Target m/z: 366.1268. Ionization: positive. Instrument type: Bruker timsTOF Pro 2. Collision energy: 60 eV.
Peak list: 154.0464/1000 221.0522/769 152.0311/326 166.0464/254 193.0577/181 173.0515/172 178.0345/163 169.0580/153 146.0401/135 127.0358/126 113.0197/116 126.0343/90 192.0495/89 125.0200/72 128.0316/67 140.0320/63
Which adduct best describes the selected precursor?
[M+H]+
Elemental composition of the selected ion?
C17H18F2N3O4+
Fragment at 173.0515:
C10H6FN2+
From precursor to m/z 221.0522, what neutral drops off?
C6H11NO3
Formula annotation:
C17H17F2N3O4
Title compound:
methyl (4R)-1-[1-(2,4-difluorophenyl)-5-methyl-1H-pyrazole-4-carbonyl]-4-hydroxypyrrolidine-2-carboxylate
Structure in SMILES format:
c1(C(=O)N2CC(O)CC2C(=O)OC)cnn(-c2ccc(F)cc2F)c1C
